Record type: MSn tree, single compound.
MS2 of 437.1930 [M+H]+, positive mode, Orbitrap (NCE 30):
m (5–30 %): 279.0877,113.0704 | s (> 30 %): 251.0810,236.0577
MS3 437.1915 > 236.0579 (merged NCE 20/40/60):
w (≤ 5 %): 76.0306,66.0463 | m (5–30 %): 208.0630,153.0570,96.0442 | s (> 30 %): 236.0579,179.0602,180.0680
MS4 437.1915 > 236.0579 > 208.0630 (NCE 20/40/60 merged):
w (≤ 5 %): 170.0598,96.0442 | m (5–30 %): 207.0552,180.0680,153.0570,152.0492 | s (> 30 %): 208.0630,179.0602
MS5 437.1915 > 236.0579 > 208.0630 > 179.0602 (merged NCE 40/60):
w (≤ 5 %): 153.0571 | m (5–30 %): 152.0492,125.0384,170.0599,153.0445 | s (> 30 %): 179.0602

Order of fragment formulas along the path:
C22H25N6O4+ -(C10H19NO3)-> C12H6N5O+ -(CO)-> C11H6N5+
- Elemental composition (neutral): C22H24N6O4
- Canonical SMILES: CCOC(=O)N1CCN(C(=O)c2nnn(-c3ccccc3OC)c2-c2ccccn2)CC1
